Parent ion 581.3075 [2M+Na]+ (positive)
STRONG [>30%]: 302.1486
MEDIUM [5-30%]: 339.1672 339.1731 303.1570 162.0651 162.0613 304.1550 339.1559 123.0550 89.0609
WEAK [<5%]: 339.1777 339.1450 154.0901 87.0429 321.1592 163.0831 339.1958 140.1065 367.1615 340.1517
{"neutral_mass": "279.1583", "formula": "C14H21N3O3", "fragments": "302.1486 C14H21N3NaO3+; 162.0651 C8H8N3O+; 140.1065 C8H14NO+; 123.0550 C6H7N2O+; 87.0429 C4H7O2+", "smiles": "CCn1cc(C(=O)NC2(CC(=O)O)CCCCC2)cn1", "name": "2-[1-(1-ethyl-1H-pyrazole-4-amido)cyclohexyl]acetic acid", "instrument": "Bruker timsTOF Pro 2", "collision_energy": "40 eV", "ccs": "242.4"}
